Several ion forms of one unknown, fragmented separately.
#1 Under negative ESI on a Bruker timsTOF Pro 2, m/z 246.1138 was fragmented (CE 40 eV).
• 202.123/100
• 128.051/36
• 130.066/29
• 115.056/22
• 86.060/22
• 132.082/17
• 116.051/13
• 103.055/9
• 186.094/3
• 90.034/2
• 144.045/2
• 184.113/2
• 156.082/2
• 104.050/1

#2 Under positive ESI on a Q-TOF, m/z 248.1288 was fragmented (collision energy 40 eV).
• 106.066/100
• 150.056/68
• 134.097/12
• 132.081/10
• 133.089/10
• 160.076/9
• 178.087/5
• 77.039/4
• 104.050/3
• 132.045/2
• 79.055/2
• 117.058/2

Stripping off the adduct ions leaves 247.1211 from 246.1138 as [M-H]-, 247.1215 from 248.1288 as [M+H]+.
formula	C14H17NO3
fragments	from the [M-H]- precursor, 202.123 C13H16NO-; 130.066 C9H8N-; 128.051 C9H6N-; 115.056 C9H7-; 86.060 C4H8NO-
smiles	CC(C)C(=O)N1CCCc2c(C(=O)O)cccc21
name	1-(2-methylpropanoyl)-1,2,3,4-tetrahydroquinoline-5-carboxylic acid
